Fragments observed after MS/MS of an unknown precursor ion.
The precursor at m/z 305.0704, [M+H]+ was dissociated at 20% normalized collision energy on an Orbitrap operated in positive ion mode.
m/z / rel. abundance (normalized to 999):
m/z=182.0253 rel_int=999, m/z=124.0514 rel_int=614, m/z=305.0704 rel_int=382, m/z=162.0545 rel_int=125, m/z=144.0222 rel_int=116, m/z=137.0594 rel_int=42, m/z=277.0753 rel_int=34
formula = C13H12N4O3S
name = 7-[(4-methoxyphenoxy)methyl]-3-methyl-4H-[1,3,4]thiadiazolo[2,3-c][1,2,4]triazin-4-one
smiles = COc1ccc(OCc2nn3c(=O)c(C)nnc3s2)cc1
